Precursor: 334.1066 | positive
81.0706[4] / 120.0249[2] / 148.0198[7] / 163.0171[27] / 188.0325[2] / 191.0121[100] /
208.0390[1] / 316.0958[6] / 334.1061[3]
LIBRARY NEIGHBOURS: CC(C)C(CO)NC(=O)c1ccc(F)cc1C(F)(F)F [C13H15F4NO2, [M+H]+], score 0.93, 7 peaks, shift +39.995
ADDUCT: [M+H]+
FORMULA: C15H15F4NO3
SMILES: O=C(NC1CCC(C(=O)O)CC1)c1ccc(F)cc1C(F)(F)F
NAME: 4-[4-fluoro-2-(trifluoromethyl)benzamido]cyclohexane-1-carboxylic acid
INSTRUMENT: Bruker timsTOF Pro 2
COLLISION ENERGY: stepped 20/40/60 eV
CCS: 164.8
